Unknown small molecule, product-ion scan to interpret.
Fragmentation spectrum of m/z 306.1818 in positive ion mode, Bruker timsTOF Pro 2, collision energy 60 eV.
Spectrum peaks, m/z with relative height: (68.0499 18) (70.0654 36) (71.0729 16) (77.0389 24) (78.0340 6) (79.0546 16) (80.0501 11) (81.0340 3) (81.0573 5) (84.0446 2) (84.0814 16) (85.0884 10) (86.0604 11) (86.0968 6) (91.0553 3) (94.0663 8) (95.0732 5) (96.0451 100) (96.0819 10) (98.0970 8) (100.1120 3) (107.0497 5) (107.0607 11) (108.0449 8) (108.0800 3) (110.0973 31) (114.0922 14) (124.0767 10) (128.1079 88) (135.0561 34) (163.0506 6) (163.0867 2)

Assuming [M+H]+, subtracting the adduct gives 306.1818 - 1.0073 = 305.1745 Da for the neutral.
10 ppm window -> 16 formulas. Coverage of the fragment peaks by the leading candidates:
C9H23N9OS -0.3 ppm, 93%
C16H23N3O3 +1.9 ppm, 99%
C10H24N7O2P +5.3 ppm, 93%
C9H20FN9O2 +7.0 ppm, 93%
C16H23N3O3 explains the most fragment signal, so it is taken as the formula (+1.9 ppm, 7 rings plus double bonds).
Formulas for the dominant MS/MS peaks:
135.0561 C7H7N2O+, loss of C9H17NO2
128.1079 C7H14NO+, loss of C9H10N2O2
110.0973 C7H12N+, loss of C9H12N2O3
96.0451 C5H6NO+, loss of C11H18N2O2
84.0814 C5H10N+, loss of C11H14N2O3
79.0546 C6H7+, loss of C10H17N3O3
71.0729 C4H9N+, loss of C12H15N2O3
70.0654 C4H8N+, loss of C12H16N2O3
68.0499 C4H6N+, loss of C12H18N2O3
The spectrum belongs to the C16H23N3O3 compound N1(C(=O)Cn2cnc(C3CCC3)cc2=O)CC(C)OC(C)C1.
